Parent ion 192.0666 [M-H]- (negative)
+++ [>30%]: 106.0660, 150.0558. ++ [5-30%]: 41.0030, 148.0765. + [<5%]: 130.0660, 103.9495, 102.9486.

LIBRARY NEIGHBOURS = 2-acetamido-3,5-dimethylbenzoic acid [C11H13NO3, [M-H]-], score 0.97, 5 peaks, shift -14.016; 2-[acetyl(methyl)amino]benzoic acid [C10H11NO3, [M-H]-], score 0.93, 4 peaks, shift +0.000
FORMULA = C10H11NO3
PRECURSOR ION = C10H10NO3-
FRAGMENTS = 150.0558 C8H8NO2-; 148.0765 C9H10NO-; 130.0660 C9H8N-; 106.0660 C7H8N-; 41.0030 C2HO-
GROUPS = carboxylic acid, amide, benzene ring
SMILES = CC(=O)Nc1c(C)cccc1C(=O)O
NAME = 2-Acetamido-3-methylbenzoic acid
INSTRUMENT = Orbitrap ID-X
COLLISION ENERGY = NCE 30%
